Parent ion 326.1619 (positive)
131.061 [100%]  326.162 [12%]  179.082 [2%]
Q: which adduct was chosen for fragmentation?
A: [M+H]+
Q: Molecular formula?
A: C17H19N5O2
Q: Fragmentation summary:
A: 131.061 C8H7N2+
Q: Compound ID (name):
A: rac-(5R,7S)-N-[(1H-1,3-benzodiazol-5-yl)methyl]-5,7-dimethyl-1H,4H,5H,7H-pyrano[3,4-c]pyrazole-3-carboxamide
Q: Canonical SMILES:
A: CC1Cc2c(C(=O)NCc3ccc4[nH]cnc4c3)n[nH]c2C(C)O1
Q: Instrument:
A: Bruker timsTOF Pro 2
Q: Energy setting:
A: 20 eV
Q: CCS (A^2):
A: 192.3
